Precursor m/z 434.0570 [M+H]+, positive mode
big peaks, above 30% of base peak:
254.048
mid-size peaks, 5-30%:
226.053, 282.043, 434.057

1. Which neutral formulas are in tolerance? C19H16ClN3O5S (-0.5 ppm), C11H13F5N7O2PS (-2.8 ppm), C22H15ClF3NOS (-4.1 ppm); 155 CHNOPSFCl formulas within 5 ppm
2. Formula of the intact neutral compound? C19H16ClN3O5S
3. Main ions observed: 254.048 C14H9ClN3+; 226.053 C10H12NO3S+
4. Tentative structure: CCS(=O)(=O)c1ccc2c(c1)N(Cc1nc(-c3ccccc3Cl)no1)C(=O)CO2
5. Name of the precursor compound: 4-{[3-(2-CHLOROPHENYL)-1,2,4-OXADIAZOL-5-YL]METHYL}-6-(ETHANESULFONYL)-3,4-DIHYDRO-2H-1,4-BENZOXAZIN-3-ONE
6. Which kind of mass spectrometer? Orbitrap ID-X
7. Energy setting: NCE 15
